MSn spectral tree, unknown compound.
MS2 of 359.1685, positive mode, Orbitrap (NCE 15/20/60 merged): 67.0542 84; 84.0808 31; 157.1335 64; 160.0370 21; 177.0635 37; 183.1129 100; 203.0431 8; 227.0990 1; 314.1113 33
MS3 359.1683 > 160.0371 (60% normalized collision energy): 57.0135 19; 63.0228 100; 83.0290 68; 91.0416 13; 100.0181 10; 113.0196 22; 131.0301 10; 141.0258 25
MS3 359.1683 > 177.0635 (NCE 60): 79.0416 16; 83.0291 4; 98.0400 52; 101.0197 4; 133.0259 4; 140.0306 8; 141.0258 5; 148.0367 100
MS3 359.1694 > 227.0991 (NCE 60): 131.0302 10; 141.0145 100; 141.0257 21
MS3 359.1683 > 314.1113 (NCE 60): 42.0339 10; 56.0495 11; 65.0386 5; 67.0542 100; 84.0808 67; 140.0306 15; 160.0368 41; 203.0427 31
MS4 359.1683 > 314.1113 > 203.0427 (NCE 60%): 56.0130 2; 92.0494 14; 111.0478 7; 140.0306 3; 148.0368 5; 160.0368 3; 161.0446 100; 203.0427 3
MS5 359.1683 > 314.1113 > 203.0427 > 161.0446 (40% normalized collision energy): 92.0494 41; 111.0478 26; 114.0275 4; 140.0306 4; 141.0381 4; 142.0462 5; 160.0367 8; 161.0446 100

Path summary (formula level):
C16H22F3N4O2+ -(C9H17N3O2)-> C7H5F3N+
C16H22F3N4O2+ -(C9H14N2O2)-> C7H8F3N2+
C16H22F3N4O2+ -(C2H7N)-> C14H15F3N3O2+ -(C6H9NO)-> C8H6F3N2O+ -(CNO)-> C7H6F3N+
What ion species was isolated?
[M+H]+
Proposed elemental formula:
C16H21F3N4O2
Connectivity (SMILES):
CCNC(=O)C1(CNC(=O)NCc2cnccc2C(F)(F)F)CCC1
